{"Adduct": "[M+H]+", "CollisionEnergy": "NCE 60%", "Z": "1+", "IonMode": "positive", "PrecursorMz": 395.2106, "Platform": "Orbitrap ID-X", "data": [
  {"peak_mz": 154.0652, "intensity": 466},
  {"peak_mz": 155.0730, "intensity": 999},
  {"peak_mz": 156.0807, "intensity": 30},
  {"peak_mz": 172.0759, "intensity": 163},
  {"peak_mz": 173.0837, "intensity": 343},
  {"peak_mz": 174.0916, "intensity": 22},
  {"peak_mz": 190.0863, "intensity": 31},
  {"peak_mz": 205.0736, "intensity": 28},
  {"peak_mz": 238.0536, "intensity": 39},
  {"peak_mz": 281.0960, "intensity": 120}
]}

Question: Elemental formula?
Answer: C19H30N4O3S
Question: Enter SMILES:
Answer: CNC1CCCN(C(=O)c2cc(S(=O)(=O)N(C)C)ccc2N2CCCC2)C1
